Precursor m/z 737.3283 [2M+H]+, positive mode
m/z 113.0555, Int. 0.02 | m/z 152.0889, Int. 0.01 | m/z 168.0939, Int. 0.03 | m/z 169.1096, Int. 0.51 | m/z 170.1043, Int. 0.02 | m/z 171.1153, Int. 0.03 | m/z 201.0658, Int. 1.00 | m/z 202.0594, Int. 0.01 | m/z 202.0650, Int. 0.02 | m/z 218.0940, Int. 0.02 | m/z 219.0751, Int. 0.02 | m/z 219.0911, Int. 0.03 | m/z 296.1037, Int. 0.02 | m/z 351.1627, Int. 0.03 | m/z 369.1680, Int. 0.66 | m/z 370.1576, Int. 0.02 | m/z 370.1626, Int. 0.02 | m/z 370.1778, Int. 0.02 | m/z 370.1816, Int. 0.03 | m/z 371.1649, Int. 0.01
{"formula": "C18H20N6O3", "fragments": "369.1680 C18H21N6O3+; 201.0658 C11H9N2O2+; 169.1096 C7H13N4O+", "groups": "amide; methoxy; benzene ring; piperidine; pyrazole", "smiles": "n1c(C2CCCN(C(=O)c3cc(-c4cccc(OC)c4)n[nH]3)C2)[nH][nH]c1=O", "instrument": "Bruker timsTOF Pro 2", "collision_energy": "60 eV", "ccs": "263.0"}
